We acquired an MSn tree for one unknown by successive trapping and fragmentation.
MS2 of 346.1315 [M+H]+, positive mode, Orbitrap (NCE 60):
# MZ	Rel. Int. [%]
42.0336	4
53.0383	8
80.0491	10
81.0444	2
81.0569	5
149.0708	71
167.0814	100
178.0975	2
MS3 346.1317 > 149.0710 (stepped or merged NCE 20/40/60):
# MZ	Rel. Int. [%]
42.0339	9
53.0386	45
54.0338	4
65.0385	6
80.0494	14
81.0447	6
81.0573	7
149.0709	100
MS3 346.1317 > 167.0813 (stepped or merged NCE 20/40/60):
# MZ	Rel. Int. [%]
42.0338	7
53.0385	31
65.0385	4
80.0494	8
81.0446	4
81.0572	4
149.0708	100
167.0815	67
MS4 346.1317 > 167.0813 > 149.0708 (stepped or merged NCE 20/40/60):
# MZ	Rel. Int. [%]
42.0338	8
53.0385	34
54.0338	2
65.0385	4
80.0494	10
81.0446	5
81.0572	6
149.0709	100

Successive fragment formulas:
C18H21ClN3O2+ -(C10H12ClNO)-> C8H9N2O+
1. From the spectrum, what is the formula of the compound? C18H20ClN3O2
2. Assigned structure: Cn1nc(C(=O)N2CCC(Oc3ccccc3Cl)C2)cc1C1CC1
